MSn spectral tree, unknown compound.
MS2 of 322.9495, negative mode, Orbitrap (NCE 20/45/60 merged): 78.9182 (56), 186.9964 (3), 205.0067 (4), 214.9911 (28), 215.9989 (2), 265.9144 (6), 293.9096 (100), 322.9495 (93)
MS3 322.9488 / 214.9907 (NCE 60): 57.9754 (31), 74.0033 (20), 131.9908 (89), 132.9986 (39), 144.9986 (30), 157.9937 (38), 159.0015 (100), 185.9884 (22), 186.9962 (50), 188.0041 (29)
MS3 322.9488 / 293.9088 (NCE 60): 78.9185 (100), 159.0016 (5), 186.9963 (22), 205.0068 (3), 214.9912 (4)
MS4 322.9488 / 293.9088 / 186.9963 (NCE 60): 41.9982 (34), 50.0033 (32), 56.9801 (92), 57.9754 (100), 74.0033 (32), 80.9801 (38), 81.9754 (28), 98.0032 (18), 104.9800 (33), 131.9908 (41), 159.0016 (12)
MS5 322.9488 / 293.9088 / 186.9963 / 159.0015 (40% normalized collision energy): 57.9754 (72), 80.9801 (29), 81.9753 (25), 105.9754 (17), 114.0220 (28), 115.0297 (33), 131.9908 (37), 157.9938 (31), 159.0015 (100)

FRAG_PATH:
C12H8BrN2O2S-, minus C2H5Br gives C10H3N2O2S-
C12H8BrN2O2S-, minus C2H5 gives C10H3BrN2O2S-, minus CBrO gives C9H3N2OS-, minus CO gives C8H3N2S-
ADDUCT	[M-H]-
FORMULA	C12H9BrN2O2S
NAME	7-bromo-8-ethoxy[1]benzothieno[2,3-d]pyrimidin-4(3H)-one
SMILES	CCOc1c(Br)ccc2c1sc1nc[nH]c(=O)c12
